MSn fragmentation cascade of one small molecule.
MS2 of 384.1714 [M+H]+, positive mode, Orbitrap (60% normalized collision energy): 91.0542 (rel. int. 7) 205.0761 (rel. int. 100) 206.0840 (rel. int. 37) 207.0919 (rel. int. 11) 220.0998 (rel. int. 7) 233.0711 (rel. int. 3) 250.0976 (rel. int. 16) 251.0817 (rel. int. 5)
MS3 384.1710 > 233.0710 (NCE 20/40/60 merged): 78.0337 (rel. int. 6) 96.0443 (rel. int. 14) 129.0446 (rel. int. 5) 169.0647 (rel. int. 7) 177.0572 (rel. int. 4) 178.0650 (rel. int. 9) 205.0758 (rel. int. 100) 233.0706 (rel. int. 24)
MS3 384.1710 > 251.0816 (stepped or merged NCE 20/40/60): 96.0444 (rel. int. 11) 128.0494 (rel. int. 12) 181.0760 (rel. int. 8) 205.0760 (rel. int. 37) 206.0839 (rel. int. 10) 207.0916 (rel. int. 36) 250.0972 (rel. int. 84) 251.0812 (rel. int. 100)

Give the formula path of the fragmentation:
C24H22N3O2+ -(C9H13NO)-> C15H9N2O+
formula: C24H21N3O2
smiles: O=C(NC(CO)Cc1ccccc1)c1cc(-c2ccccn2)nc2ccccc12
